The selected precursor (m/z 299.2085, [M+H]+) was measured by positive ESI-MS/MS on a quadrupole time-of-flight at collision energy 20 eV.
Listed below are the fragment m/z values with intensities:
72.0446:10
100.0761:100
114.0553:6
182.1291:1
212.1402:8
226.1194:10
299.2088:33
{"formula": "C14H26N4O3", "smiles": "CCN(CC)C(=O)N1CCN(C(=O)N2CCOCC2)CC1"}
